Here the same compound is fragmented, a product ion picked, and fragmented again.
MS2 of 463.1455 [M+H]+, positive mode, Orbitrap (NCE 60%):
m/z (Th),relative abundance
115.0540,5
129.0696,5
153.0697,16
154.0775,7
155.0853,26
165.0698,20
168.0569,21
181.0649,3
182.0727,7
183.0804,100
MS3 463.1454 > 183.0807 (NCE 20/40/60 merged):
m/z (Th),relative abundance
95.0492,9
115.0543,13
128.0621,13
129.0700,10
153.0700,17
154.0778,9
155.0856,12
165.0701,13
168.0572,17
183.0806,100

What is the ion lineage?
C21H21F6N2O3+ -(C8H10F6N2O2)-> C13H11O+
Question: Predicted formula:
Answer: C21H20F6N2O3
Question: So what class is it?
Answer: Benzene and substituted derivatives / Diphenylethers
Question: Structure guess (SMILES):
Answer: O=C(OC(C(F)(F)F)C(F)(F)F)N1CCN(Cc2cccc(Oc3ccccc3)c2)CC1
